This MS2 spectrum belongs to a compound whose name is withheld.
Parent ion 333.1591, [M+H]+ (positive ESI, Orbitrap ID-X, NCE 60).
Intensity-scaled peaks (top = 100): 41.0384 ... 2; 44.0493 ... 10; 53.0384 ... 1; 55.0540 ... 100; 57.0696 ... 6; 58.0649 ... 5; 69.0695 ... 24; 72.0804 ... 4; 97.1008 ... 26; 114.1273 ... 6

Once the [M+H]+ adduct is accounted for, M = 333.1591 - 1.0073 = 332.1518 Da.
5 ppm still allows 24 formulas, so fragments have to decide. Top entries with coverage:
C13H24N4O4S 0.0 ppm, 100%
C16H21ClN6 +0.6 ppm, 100%
C21H20N2O2 -2.0 ppm, 100%
Both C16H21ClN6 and C13H24N4O4S rationalize the MS/MS pattern to the same extent, and the correct formula is C13H24N4O4S (0.0 ppm, RDBE 4).
Key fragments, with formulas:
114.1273 C7H16N+, loss of C6H9N3O4S
97.1008 C7H13+, loss of C6H12N4O4S
72.0804 C4H10N+, loss of C9H15N3O4S
58.0649 C3H8N+, loss of C10H17N3O4S
57.0696 C4H9+, loss of C9H16N4O4S; butyl cation
55.0540 C4H7+, loss of C9H18N4O4S
Output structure CC(C)CC(C)(CN)NS(=O)(=O)c1cn(C)c(=O)n(C)c1=O, formula C13H24N4O4S.
